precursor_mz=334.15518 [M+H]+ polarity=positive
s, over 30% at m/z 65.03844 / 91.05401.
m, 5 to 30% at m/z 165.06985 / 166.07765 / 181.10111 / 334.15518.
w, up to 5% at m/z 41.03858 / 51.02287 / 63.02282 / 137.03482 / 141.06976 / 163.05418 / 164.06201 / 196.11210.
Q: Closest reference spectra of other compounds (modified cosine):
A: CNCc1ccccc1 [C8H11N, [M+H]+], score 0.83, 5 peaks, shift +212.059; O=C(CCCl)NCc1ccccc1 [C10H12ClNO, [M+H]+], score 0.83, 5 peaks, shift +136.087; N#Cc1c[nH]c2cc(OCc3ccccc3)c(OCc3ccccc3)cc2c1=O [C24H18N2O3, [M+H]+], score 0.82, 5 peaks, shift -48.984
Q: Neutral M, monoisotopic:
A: 333.1477
Q: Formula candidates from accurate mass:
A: C20H19N3O2 (+0.5 ppm), C14H24ClF4NO (-1.1 ppm), C10H25FN3O6P (+4.2 ppm), C19H24ClNO2 (-5.0 ppm); 24 CHNOPSFCl formulas within 5 ppm
Q: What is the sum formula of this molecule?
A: C20H19N3O2
Q: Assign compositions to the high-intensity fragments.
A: 181.10111 C14H13+, 91.05401 C7H7+
Q: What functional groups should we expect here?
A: amide, benzene ring
Q: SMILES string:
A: Cn1nc(C(=O)N(Cc2ccccc2)Cc2ccccc2)ccc1=O
Q: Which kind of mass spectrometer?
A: Orbitrap ID-X, MSn scans merged into one pseudo-MS2
Q: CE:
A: NCE 20/30/40/60 merged
